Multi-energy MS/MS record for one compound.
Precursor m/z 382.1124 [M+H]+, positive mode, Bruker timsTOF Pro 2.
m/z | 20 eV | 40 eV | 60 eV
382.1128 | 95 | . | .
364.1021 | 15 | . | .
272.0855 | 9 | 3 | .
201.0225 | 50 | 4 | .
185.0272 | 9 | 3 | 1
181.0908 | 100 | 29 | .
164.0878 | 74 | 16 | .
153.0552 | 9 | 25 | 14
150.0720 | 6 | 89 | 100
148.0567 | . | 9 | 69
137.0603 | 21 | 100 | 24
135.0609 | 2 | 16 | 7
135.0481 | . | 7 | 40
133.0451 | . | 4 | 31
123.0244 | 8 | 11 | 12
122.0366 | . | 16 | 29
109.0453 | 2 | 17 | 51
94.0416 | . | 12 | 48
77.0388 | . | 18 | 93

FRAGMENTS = 364.1021 C18H19FNO4S+; 164.0878 C10H11FN+; 150.0720 C9H9FN+; 148.0567 C9H7FN+; 137.0603 C8H9O2+; 135.0609 C9H8F+; 133.0451 C9H6F+; 123.0244 C7H4FO+
FORMULA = C18H20FNO5S
SMILES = COc1ccc(S(=O)(=O)N2CCOC(c3ccc(F)cc3)C2)cc1OC
